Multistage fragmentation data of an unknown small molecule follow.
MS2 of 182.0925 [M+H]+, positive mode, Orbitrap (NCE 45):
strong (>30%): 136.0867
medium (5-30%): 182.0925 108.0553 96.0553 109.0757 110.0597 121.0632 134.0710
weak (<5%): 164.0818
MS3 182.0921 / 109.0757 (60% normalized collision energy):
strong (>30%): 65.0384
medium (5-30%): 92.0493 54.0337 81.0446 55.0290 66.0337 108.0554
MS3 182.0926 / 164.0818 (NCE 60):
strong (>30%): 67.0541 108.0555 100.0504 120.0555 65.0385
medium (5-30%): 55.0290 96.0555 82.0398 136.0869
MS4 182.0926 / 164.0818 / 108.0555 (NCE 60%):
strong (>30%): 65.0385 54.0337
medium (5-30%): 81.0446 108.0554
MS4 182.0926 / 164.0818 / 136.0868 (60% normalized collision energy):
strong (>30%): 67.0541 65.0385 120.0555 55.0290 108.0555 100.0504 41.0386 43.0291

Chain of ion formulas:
C8H12N3O2+, minus C2H3NO2 gives C6H9N2+
C8H12N3O2+, minus H2O gives C8H10N3O+, minus C3H4O gives C5H6N3+
C8H12N3O2+, minus H2O gives C8H10N3O+, minus CO gives C7H10N3+
- Identify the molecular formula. C8H11N3O2
- Identify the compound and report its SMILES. C1Cc2nncn2CCC1C(=O)O
